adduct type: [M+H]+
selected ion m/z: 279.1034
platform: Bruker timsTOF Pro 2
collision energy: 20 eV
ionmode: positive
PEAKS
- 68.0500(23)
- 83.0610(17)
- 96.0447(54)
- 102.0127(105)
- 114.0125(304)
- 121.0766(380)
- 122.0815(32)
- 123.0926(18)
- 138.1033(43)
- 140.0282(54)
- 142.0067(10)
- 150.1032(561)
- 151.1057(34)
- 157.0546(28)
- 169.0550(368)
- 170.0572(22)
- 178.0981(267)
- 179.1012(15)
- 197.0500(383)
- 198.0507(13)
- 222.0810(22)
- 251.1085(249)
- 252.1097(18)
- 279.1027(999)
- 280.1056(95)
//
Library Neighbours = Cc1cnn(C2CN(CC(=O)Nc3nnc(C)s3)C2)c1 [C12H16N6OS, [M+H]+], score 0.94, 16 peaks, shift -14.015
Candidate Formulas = C15H15FO4 (+2.5 ppm), C12H20Cl2N2O (+3.1 ppm), C11H14N6OS (+4.1 ppm), C9H17F3O6 (-5.8 ppm); 31 CHNOPSFCl formulas within 10 ppm
Formula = C11H14N6OS
Fragments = 251.1085 C10H15N6S+; 197.0500 C7H9N4OS+; 178.0981 C9H12N3O+; 169.0550 C6H9N4S+; 150.1032 C8H12N3+; 121.0766 C7H9N2+; 114.0125 C3H4N3S+; 102.0127 C2H4N3S+
Rdbe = 8
Smiles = Cc1cnn(C2CN(CC(=O)Nc3nncs3)C2)c1
Name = 2-[3-(4-methyl-1H-pyrazol-1-yl)azetidin-1-yl]-N-(1,3,4-thiadiazol-2-yl)acetamide
